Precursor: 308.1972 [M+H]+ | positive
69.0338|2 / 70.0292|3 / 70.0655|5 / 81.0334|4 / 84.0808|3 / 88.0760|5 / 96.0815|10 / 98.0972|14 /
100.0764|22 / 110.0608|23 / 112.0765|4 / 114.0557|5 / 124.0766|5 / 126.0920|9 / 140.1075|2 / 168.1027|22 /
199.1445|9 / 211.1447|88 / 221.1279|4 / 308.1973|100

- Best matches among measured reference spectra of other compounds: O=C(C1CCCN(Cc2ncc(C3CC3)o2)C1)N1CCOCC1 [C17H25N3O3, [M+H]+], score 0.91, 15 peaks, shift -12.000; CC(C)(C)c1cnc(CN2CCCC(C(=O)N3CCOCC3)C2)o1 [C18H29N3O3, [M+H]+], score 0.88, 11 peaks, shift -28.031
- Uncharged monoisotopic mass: 307.1896
- Which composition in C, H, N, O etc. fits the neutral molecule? C16H25N3O3
- Peak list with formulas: 211.1447 C11H19N2O2+; 168.1027 C9H14NO2+; 110.0608 C6H8NO+
- Motif-indicating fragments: 100.0764 = methylene-morpholinium
- Resolved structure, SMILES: Cc1nc(CN2CCCC(C(=O)N3CCOCC3)C2)oc1C
- Which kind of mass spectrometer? Bruker timsTOF Pro 2
- CE: 20/40/60 eV combined
- Collision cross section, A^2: 175.5
